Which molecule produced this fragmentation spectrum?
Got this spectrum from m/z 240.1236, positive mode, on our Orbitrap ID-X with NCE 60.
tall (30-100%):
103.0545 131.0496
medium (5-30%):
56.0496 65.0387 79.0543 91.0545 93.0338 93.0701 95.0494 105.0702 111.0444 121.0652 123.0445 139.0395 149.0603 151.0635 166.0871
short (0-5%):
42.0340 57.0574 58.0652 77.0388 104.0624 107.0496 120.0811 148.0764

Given [M+H]+, one obtains M = 240.1236 - 1.0073 = 239.1163 Da.
There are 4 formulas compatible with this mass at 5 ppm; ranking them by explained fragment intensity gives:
C12H17NO4 +2.4 ppm, 89%
C13H13N5 -3.2 ppm, 51%
C10H19F2NOS +3.3 ppm, 9%
C9H18FNO5 -2.4 ppm, 8%
C12H17NO4 explains m/z 111.0444 as C6H7O2+, a fragment for which C13H13N5 has no subformula.
The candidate C12H17NO4 wins on explained fragment intensity; error +2.4 ppm, RDBE 5.
Reading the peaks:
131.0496 C9H7O+, loss of C3H11NO3
123.0445 C7H7O2+, loss of C5H11NO2
121.0652 C8H9O+, loss of C4H9NO3
111.0444 C6H7O2+, loss of C6H11NO2
103.0545 C8H7+, loss of C4H11NO4
93.0338 C6H5O+, loss of C6H13NO3
56.0496 C3H6N+, loss of C9H12O4
Fragment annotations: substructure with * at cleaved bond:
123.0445 *Cc1ccc(O)c(O)c1
111.0444 *c1ccc(O)c(O)c1
56.0496 *CC(*)(C)N
Name: Methyldopate; Formula: C12H17NO4; SMILES: CCOC(=O)C(C)(N)Cc1ccc(O)c(O)c1
Class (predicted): Benzenoids > Benzene and substituted derivatives > Phenethylamines
